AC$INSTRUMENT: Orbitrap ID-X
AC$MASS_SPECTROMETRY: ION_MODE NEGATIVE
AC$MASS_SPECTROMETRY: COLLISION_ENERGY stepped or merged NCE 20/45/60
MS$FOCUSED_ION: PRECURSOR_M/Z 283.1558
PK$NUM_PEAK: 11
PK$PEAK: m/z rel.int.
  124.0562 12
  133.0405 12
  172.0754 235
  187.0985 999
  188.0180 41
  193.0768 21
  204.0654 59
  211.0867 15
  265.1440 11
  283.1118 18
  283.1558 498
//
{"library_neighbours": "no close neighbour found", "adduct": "[M-H]-", "candidate_formulas": "C12H25FO6 (-1.5 ppm), C16H20N4O (-2.2 ppm), C13H26F2O2S (+3.2 ppm); 9 CHNOPSFCl formulas within 5 ppm", "formula": "C16H20N4O", "precursor_ion": "C16H19N4O-", "smiles": "CCc1nc(-c2ccccc2NC(=O)C2CCCC2)n[nH]1"}
